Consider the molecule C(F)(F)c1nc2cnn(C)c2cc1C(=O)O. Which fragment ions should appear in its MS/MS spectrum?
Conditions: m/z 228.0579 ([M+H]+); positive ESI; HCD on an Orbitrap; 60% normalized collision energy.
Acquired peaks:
(64.0178 100)
(78.0334 14)
(79.0412 27)
(105.0443 98)
(117.0318 18) "C6H3N3+"
(132.0553 24) "C7H6N3+"
(150.0658 81) "C7H8N3O+"
